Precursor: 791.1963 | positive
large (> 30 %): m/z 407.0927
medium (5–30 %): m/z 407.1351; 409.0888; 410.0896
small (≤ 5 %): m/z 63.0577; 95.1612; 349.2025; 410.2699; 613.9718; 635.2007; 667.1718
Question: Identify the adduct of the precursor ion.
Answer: [2M+Na]+
Question: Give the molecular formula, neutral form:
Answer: C16H21ClN4O3S
Question: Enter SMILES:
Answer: CS(=O)(=O)NCC1CCCCN1Cc1nc(-c2ccc(Cl)cc2)no1
Question: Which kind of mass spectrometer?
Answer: Bruker timsTOF Pro 2
Question: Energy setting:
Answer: 20 eV
Question: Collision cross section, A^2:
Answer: 258.5
